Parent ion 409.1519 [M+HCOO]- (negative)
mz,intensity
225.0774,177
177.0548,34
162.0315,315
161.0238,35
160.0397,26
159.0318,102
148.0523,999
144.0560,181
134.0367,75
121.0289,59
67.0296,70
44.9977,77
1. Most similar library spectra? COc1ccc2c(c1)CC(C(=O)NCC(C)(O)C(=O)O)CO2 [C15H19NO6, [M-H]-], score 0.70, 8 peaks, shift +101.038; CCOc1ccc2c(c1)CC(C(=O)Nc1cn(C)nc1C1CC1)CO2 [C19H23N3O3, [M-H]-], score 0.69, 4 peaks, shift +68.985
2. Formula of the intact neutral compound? C20H20N4O3
3. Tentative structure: COc1ccc2c(c1)CC(C(=O)NCc1ccnc(-n3ccnc3)c1)CO2
4. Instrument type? Orbitrap ID-X
5. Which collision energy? 60% (normalized)
